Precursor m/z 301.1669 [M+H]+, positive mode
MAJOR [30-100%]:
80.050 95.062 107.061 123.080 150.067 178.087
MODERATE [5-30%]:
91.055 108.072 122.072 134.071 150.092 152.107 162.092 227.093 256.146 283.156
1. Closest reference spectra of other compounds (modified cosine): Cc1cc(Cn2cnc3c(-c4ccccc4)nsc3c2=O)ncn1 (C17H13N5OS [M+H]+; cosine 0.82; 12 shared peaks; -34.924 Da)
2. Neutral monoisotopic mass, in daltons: 300.1586
3. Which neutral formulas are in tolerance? C16H20N4O2 (+3.3 ppm), C12H25FO7 (+4.0 ppm), C8H24N6O4S (+5.5 ppm), C12H26ClFN2O3 (-6.6 ppm), C11H20F4N4O (+7.7 ppm); 24 CHNOPSFCl formulas within 10 ppm
4. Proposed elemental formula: C16H20N4O2
5. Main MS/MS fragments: 178.087 C10H12NO2+, 150.067 C7H8N3O+, 107.061 C6H7N2+, 95.062 C5H7N2+, 80.050 C5H6N+
6. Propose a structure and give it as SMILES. Cc1cc(CNC(=O)c2noc3c2CC(C)(C)CC3)ncn1
7. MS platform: Bruker timsTOF Pro 2
8. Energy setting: 40 eV
9. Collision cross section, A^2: 178.8
